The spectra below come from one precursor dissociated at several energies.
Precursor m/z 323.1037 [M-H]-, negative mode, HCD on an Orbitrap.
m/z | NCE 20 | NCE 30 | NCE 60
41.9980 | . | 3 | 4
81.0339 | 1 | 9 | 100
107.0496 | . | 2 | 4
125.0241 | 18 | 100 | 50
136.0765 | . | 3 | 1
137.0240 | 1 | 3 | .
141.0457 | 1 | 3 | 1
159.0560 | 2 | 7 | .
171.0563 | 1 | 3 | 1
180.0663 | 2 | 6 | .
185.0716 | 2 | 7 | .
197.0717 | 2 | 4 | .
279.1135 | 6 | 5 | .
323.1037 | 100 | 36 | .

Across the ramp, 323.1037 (C18H15N2O4-) is the base peak at the low end and 81.0339 (C5H5O-) at the high end.
FRAGMENTS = 125.0241 C6H5O3-, 81.0339 C5H5O-
FORMULA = C18H16N2O4
SMILES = Cc1cc(OC2CN(C(=O)c3ccc4[nH]ccc4c3)C2)cc(=O)o1
